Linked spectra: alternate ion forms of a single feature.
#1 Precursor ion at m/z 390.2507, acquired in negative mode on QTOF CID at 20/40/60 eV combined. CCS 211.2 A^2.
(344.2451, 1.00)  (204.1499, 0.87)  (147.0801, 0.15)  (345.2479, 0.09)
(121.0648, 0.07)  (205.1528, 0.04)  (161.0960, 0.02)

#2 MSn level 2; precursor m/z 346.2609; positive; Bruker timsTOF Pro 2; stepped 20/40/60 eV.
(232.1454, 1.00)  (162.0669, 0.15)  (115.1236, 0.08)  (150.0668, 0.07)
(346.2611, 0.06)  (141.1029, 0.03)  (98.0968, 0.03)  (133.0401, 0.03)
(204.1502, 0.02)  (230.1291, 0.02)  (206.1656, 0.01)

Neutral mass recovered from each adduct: 345.2525 from 390.2507 as [M+HCOO]-, 345.2536 from 346.2609 as [M+H]+.
Q: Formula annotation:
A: C19H31N5O
Q: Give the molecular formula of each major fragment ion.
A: from the [M+HCOO]- precursor, 344.2451 C19H30N5O-, 204.1499 C12H18N3-
Q: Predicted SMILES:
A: Cc1cc(NC(=O)NCC2CCCNC2)cnc1N1CCCCC1C
